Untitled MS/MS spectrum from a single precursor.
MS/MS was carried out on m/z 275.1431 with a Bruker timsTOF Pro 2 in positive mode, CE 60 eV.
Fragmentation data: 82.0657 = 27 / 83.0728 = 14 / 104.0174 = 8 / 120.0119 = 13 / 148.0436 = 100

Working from [M+H]+: M = 275.1431 - 1.0073 = 274.1358 Da.
My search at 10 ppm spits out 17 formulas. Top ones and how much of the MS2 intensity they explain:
C12H20ClFN4 -0.8 ppm, 26%
C10H16F2N6O +1.7 ppm, 100%
C12H22N2O3S +2.6 ppm, 100%
C13H15FN6 +5.8 ppm, 95%
C10H19FN6S -6.5 ppm, 30%
The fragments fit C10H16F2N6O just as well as C12H22N2O3S, but the true formula is C12H22N2O3S (+2.6 ppm, RDBE 3).
Going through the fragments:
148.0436 C5H10NO2S+, loss of C7H13NO
120.0119 C3H6NO2S+, loss of C9H17NO
104.0174 C3H6NOS+, loss of C9H17NO2
83.0728 C5H9N+, loss of C7H14NO3S
82.0657 C5H8N+, loss of C7H15NO3S
Structural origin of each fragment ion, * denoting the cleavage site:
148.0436 *CN1CCS(=O)(=O)CC1
The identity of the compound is CN(C(=O)CN1CCS(=O)(=O)CC1)C1CC1(C)C, formula C12H22N2O3S.
